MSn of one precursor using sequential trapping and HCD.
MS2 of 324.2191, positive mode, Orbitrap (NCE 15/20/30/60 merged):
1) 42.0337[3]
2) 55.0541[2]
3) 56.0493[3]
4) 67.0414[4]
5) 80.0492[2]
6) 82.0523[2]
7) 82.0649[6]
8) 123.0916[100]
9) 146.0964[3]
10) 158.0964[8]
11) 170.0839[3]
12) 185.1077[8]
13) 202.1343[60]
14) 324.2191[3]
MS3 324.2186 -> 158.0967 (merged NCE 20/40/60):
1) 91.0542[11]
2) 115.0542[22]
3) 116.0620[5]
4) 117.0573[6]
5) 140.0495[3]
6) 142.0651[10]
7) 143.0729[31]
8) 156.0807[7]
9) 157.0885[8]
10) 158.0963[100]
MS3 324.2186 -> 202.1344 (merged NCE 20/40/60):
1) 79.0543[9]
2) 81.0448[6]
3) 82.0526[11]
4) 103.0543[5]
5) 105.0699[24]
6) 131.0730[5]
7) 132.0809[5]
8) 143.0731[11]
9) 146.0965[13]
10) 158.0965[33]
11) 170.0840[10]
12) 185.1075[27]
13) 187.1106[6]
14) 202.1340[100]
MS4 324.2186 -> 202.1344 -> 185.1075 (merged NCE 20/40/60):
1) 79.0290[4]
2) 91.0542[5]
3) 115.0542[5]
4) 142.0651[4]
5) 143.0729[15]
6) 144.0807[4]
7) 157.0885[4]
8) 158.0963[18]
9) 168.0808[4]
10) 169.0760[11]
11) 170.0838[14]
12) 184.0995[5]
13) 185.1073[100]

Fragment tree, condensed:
C19H26N5+ -(C7H10N2)-> C12H16N3+ -(H3N)-> C12H13N2+
- Ion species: [M+H]+
- Molecular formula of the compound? C19H25N5
- Connectivity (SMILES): c1(C(C)Nc2cnn(-c3cc(C)ccc3C)c2C)cc(C)n(C)n1
- So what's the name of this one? N-[1-(1,5-dimethyl-1H-pyrazol-3-yl)ethyl]-1-(2,5-dimethylphenyl)-5-methyl-1H-pyrazol-4-amine
